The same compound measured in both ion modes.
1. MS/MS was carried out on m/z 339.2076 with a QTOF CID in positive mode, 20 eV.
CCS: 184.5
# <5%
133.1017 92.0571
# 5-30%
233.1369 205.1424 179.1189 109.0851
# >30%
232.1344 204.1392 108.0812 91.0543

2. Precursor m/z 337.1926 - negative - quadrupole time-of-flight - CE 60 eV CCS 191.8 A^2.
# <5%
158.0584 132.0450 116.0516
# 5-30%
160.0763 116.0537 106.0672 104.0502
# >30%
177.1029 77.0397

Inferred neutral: 338.2003 from 339.2076 as [M+H]+; 338.1999 from 337.1926 as [M-H]-
{"formula": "C21H26N2O2", "fragments": "from the [M+H]+ precursor, 232.1344 C14H18NO2+, 204.1392 C13H18NO+, 179.1189 C10H15N2O+, 108.0812 C7H10N+, 91.0543 C7H7+", "smiles": "CCc1ccc(CCC(=O)NC(C)C(=O)NCc2ccccc2)cc1"}
